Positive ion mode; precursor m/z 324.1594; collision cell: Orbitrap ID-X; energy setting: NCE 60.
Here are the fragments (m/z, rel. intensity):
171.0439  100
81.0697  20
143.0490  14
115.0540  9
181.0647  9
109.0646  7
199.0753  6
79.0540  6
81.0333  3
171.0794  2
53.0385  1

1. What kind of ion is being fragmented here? [M+H]+
2. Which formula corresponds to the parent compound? C20H21NO3
3. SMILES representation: CCOc1ccc2ccccc2c1C(=O)NC(C)Cc1ccoc1
